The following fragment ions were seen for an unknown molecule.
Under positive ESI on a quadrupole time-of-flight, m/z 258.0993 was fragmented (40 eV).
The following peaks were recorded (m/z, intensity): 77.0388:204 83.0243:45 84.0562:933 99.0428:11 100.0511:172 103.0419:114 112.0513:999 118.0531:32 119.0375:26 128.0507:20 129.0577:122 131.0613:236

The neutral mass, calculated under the [M+H]+ assumption, is 258.0993 - 1.0073 = 257.0920 Da.
Considering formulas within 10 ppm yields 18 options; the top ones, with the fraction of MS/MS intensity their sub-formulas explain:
C9H12FN5O3 -1.5 ppm, 100%
C12H11N5O2 +2.9 ppm, 100%
C10H16N3O3P -3.5 ppm, 99%
C11H16ClN3O2 -4.2 ppm, 87%
C7H11F4N5O +8.0 ppm, 93%
Rather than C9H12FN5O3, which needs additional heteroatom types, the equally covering C12H11N5O2 is selected (+2.9 ppm, RDBE 10).
Going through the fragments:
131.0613 C8H7N2+, loss of C4H5N3O2
118.0531 C7H6N2+, loss of C5H6N3O2
112.0513 C4H6N3O+, loss of C8H6N2O
100.0511 C3H6N3O+, loss of C9H6N2O
84.0562 C3H6N3+, loss of C9H6N2O2
83.0243 C3H3N2O+, loss of C9H9N3O
77.0388 C6H5+, loss of C6H7N5O2; phenyl
Proposed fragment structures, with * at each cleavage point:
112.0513 *Cn1c(=O)ncn1C
100.0511 *n1c(=O)ncn1C
83.0243 *Cc1nc(*)no1
77.0388 *c1ccccc1
Match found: C12H11N5O2 / Cn1cnc(=O)n1Cc1nc(-c2ccccc2)no1
Isomers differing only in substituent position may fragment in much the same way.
